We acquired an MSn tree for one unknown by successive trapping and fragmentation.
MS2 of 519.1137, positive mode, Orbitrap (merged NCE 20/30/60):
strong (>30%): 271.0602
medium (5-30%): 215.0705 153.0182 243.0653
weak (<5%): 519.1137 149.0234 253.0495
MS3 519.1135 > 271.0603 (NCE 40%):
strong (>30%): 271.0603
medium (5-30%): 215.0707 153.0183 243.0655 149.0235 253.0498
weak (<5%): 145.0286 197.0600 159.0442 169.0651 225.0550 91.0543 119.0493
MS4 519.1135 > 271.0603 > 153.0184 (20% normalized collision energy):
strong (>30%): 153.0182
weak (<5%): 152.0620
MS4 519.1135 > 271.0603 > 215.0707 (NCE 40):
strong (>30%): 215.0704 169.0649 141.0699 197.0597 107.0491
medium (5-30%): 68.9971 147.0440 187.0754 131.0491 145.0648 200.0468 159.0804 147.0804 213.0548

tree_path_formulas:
C24H23O13+ -(C9H12O8)-> C15H11O5+ -(C8H6O)-> C7H5O4+
C24H23O13+ -(C9H12O8)-> C15H11O5+ -(C2O2)-> C13H11O3+
Ion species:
[M+H]+
Assigned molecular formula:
C24H22O13
2D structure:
C1(COC(=O)CC(=O)O)OC(Oc2cc(O)c3c(=O)c(-c4ccc(O)cc4)coc3c2)C(O)C(O)C1O
Annotated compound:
Malonylgenistin
